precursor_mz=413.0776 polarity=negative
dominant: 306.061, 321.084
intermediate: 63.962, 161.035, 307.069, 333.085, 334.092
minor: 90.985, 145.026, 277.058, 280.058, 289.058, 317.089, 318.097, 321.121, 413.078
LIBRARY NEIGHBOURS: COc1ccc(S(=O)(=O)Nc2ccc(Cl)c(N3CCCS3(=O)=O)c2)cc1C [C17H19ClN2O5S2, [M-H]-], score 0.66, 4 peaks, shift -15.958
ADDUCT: [M-H]-
FORMULA: C18H17F3N2O4S
SMILES: COc1ccc(N2CCCS2(=O)=O)cc1NC(=O)c1cccc(C(F)(F)F)c1
INSTRUMENT: Orbitrap ID-X
COLLISION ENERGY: NCE 45%
